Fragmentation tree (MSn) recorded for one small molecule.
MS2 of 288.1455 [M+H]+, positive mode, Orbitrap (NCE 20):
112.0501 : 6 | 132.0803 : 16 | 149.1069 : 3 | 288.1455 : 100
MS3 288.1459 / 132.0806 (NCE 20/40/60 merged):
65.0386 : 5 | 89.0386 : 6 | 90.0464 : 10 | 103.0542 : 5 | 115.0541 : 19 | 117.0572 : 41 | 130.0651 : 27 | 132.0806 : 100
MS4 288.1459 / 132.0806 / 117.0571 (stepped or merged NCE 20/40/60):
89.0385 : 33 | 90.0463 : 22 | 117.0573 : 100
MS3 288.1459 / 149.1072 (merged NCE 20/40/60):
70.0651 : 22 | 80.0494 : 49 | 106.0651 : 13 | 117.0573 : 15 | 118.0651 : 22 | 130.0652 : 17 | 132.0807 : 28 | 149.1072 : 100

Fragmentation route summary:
C14H18N5O2+, minus C5H8N4O2 gives C9H10N+, minus CH3 gives C8H7N+
C14H18N5O2+, minus C5H5N3O2 gives C9H13N2+
Composition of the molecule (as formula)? C14H17N5O2
Identify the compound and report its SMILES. Cn1cnn(CC(=O)N2CCCC2c2cccnc2)c1=O
